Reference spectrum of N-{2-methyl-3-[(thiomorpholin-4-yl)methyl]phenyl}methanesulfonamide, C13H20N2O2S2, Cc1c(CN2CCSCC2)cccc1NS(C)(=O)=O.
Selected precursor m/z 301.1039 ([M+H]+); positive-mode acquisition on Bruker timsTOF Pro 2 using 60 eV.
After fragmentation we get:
m/z:
65.039; 77.038; 91.054; 93.058; 103.055; 104.050; 106.065; 117.058; 118.065; 119.073
Height:
42; 26; 1000; 28; 26; 21; 26; 76; 462; 269
annotation:
C5H5+; C6H5+; C7H7+; -; C8H7+; C7H6N+; C7H8N+; C8H7N+; C8H8N+; C8H9N+
CCS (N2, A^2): 165.5
